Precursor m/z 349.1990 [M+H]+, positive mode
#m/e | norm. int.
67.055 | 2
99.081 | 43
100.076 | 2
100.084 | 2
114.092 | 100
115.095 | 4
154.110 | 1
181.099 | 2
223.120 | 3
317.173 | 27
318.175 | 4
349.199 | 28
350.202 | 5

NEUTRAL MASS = 348.1910
FORMULA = C16H24N6O3
NEUTRAL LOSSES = CH4O (methanol) to 317.173
RDBE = 8
SMILES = COC1(c2noc(-c3cn(CCN4CCOCC4)nn3)n2)CCCC1
INSTRUMENT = Bruker timsTOF Pro 2
COLLISION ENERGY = 20 eV
CCS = 198.4
